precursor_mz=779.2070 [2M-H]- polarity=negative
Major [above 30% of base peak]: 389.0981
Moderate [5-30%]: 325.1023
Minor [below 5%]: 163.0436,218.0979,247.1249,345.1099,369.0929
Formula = C16H20F2N2O5S
Smiles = Cc1cc(C(=O)N(CC(=O)O)C2CCN(S(C)(=O)=O)CC2)c(F)cc1F
Instrument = Bruker timsTOF Pro 2
Collision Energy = 40 eV
Ccs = 266.0
